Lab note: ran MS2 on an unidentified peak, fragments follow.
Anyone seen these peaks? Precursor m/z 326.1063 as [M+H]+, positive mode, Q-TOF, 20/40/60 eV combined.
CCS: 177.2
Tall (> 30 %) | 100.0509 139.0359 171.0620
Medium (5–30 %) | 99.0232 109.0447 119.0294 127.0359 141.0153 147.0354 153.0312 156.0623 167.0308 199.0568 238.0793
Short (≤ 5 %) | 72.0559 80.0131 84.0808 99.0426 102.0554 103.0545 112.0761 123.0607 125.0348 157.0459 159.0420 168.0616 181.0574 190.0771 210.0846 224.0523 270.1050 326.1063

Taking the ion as [M+H]+, the neutral mass is 326.1063 - 1.0073 = 325.0990 Da.
Formula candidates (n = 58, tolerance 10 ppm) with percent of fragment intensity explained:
C13H13F2N5O3 +1.2 ppm, 100%
C16H12FN5O2 +4.7 ppm, 99%
C13H16FN5O2S -5.7 ppm, 94%
C11H10F3N9 -6.5 ppm, 91%
C14H20N3O2PS -7.3 ppm, 93%
Peak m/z 168.0616 is consistent with C9H8F2N+, a subformula of C13H13F2N5O3 but not of C16H12FN5O2.
Formula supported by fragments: C13H13F2N5O3, +1.2 ppm, RDBE 9.
Fragment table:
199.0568 C10H9F2O2+, loss of C3H5N5O
171.0620 C9H9F2O+, loss of C4H5N5O2
167.0308 C9H5F2O+, loss of C4H9N5O2
139.0359 C8H5F2+, loss of C5H9N5O3
119.0294 C8H4F+, loss of C5H10FN5O3
These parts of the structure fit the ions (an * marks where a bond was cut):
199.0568 *C(C)(C(=O)OC)c1cc(F)ccc1F
171.0620 *C(=O)C(*)(C)c1cc(F)ccc1F
167.0308 *C(=O)C(*)(C)c1cc(F)ccc1F
139.0359 *C(*)(C)c1cc(F)ccc1F
All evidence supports C13H13F2N5O3 with the connectivity COC(=O)C(C)(NC(=O)Cn1cnnn1)c1cc(F)ccc1F.
